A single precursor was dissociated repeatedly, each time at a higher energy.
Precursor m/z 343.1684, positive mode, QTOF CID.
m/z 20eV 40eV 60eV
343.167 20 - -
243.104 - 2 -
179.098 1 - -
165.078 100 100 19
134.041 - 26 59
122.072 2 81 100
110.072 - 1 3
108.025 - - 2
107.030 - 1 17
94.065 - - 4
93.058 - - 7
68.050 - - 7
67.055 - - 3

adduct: [M+H]+
fragments: 165.078 C7H9N4O+; 134.041 C8H5FN+; 107.030 C7H4F+
formula: C17H19FN6O
smiles: CCN(Cc1ccc(C#N)cc1F)C(=O)NCc1nnc2n1CCC2
